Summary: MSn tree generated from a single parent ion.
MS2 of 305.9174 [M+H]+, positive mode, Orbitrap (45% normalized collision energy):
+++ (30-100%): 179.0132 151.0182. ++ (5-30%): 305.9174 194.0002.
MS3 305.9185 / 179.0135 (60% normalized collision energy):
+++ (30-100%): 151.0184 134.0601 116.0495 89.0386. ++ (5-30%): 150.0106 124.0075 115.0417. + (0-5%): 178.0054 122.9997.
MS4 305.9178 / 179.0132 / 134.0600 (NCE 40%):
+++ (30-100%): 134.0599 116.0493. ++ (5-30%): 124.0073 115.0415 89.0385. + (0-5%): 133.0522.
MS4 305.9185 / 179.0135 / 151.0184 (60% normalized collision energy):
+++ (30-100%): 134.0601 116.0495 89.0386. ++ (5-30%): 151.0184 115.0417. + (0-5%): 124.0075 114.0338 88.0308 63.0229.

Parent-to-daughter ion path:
C9H6ClINO+, minus I gives C9H6ClNO+, minus CO gives C8H6ClN+
Assigned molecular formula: C9H5ClINO. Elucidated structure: Oc1c(I)cc(Cl)c2cccnc12. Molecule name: clioquinol.
